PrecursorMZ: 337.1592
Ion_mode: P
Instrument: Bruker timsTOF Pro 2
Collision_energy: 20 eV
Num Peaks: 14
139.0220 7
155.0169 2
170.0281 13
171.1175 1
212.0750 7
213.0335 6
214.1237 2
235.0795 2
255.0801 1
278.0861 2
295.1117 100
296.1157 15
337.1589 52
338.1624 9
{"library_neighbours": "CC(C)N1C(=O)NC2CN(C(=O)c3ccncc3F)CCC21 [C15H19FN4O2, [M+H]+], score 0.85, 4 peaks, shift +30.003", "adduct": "[M+H]+", "neutral_mass": "336.1508", "formula": "C17H24N2O3S", "fragments": "295.1117 C14H19N2O3S+; 212.0750 C10H14NO2S+; 170.0281 C7H8NO2S+; 139.0220 C7H7OS+", "smiles": "N(C(C)C)S(=O)(=O)c1cccc(CNC(=O)C2CC=CCC2)c1", "name": "N-({3-[(propan-2-yl)sulfamoyl]phenyl}methyl)cyclohex-3-ene-1-carboxamide"}
